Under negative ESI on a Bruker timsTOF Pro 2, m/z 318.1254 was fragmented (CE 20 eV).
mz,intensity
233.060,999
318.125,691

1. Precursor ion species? [M-H]-
2. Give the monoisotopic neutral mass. 319.1321
3. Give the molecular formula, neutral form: C19H17N3O2
4. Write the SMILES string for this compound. N#Cc1nc(-c2cccc3ccccc23)oc1NCC1CCCO1
